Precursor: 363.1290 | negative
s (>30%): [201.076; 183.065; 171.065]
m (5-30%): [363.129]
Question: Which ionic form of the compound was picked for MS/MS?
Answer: [M-H]-
Question: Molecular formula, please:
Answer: C15H24O10
Question: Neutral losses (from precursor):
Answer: C6H10O5 (an anhydrohexose) to 201.076; C6H12O6 (a hexose) to 183.065
Question: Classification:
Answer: Organooxygen compounds
Question: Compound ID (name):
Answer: Dihydrocatalpol
Question: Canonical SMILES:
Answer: C(O)C12OC1C(O)C1CCOC(OC3OC(CO)C(O)C(O)C3O)C12
Question: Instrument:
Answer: Orbitrap ID-X
Question: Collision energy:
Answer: NCE 15%
